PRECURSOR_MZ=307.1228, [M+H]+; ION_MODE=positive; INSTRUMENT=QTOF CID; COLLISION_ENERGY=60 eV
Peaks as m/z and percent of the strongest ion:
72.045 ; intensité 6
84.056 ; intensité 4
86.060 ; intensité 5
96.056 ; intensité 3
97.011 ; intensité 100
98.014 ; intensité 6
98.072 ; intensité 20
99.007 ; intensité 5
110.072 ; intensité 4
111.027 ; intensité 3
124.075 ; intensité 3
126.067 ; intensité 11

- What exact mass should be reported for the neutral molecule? 306.1150
- Which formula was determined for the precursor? C14H19N4O2S+
- Looking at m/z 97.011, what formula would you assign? C5H5S+
- Which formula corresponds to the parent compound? C14H18N4O2S
- Functional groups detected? amide; morpholine; thiophene
- Top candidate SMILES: Cc1n[nH]c(C2CN(C(=O)CCc3cccs3)CCO2)n1
- What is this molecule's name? 1-[2-(3-methyl-1H-1,2,4-triazol-5-yl)morpholin-4-yl]-3-(thiophen-2-yl)propan-1-one
